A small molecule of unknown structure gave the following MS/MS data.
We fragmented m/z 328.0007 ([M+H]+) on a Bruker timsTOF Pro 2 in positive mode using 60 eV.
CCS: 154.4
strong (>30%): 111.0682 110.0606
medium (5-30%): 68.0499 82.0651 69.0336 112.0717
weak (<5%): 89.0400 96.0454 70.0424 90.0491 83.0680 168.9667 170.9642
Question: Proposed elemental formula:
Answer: C13H14BrNO2S
Question: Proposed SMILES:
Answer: Cc1nc(CS(=O)Cc2cccc(Br)c2)oc1C
